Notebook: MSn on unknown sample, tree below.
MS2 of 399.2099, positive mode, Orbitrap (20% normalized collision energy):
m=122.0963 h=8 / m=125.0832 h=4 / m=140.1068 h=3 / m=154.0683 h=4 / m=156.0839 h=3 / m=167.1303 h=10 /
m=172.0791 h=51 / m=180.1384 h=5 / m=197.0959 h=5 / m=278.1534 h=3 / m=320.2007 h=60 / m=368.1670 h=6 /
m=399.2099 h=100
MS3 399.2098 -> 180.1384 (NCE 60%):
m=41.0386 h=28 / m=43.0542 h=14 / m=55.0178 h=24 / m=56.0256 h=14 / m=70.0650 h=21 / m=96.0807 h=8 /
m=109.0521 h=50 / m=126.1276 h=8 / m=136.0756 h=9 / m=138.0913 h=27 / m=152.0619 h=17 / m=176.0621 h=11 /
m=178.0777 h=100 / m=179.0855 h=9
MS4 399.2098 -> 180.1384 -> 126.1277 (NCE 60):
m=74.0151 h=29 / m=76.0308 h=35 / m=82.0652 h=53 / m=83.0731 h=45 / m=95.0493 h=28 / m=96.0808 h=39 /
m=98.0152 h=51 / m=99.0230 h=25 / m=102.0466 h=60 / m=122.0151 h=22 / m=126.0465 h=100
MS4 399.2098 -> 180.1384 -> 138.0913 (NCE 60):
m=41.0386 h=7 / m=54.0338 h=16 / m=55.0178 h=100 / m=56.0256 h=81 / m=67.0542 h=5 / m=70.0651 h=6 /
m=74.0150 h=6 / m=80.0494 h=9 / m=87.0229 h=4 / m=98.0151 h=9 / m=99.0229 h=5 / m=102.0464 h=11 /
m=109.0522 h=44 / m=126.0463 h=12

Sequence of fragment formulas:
C23H31N2O2S+ -(C12H13NOS)-> C11H18NO+ -(C3H2O)-> C8H16N+
C23H31N2O2S+ -(C12H13NOS)-> C11H18NO+ -(C3H6)-> C8H12NO+
Question: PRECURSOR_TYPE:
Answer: [M+H]+
Question: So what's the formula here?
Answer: C23H30N2O2S
Question: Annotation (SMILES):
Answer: CN=S1(=O)CCCC2(CCCN2C(=O)CCCc2ccc3ccccc3c2)C1
